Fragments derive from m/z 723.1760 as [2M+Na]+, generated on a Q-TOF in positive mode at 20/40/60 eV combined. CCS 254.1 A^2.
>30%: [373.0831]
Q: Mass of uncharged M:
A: 350.0936
Q: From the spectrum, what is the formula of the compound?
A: C16H18N2O5S
Q: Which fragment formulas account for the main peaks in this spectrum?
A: 373.0831 C16H18N2NaO5S+
